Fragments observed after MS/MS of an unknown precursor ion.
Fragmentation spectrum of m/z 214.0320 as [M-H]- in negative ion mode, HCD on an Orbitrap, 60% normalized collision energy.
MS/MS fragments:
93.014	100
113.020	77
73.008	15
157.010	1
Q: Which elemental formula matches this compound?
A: C9H7F2NO3
Q: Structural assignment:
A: Fc1cc(C(=O)NCC(=O)O)ccc1F
